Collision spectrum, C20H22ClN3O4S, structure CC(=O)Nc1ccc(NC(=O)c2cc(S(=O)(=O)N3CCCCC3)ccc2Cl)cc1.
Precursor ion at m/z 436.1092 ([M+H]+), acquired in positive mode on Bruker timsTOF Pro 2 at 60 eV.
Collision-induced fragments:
(84.081 92)
(107.061 52)
(137.987 62)
(138.995 59)
(182.084 47)
(210.079 27)
(219.032 100)
(220.031 20)
(245.048 47)
